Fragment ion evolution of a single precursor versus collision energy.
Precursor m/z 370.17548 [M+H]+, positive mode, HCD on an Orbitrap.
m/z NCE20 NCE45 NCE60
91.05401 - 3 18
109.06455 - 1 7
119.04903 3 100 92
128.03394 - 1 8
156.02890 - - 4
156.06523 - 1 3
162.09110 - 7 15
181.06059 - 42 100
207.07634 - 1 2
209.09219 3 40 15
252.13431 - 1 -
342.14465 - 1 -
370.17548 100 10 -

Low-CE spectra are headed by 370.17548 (C20H24N3O4+); high-CE spectra are headed by 181.06059 (C8H9N2O3+).
Fragment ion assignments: 209.09219 C10H13N2O3+, 181.06059 C8H9N2O3+, 162.09110 C10H12NO+, 119.04903 C8H7O+, 91.05401 C7H7+. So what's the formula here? C20H23N3O4. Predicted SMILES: c1(C(=O)NCCN2CCn3cc(OCC)c(=O)cc3C2=O)ccccc1C.
